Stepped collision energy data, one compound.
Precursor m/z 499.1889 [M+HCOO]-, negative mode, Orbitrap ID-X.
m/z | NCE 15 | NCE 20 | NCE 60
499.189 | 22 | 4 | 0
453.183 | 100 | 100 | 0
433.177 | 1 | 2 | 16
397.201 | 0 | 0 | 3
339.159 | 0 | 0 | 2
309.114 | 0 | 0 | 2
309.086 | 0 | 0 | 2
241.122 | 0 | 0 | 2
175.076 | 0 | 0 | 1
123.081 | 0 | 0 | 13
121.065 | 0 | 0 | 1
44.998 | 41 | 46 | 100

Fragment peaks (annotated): 453.183 C24H31ClFO5-; 433.177 C24H30ClO5-
Formula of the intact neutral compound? C24H32ClFO5
Compound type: Pregnane steroids
Name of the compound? halcinonide
Annotated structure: CC1(C)OC2CC3C4CCC5=CC(=O)CCC5(C)C4(F)C(O)CC3(C)C2(C(=O)CCl)O1
